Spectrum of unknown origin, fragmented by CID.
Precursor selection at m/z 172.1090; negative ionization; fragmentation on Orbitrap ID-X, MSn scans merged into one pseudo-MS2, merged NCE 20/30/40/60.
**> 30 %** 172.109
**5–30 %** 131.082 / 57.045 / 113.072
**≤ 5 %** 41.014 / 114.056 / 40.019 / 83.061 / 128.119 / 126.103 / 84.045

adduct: [M-H]-
formula: C7H15N3O2
smiles: CC(N)=NCCCC(N)C(=O)O
name: N5-(1-Iminoethyl)ornithine
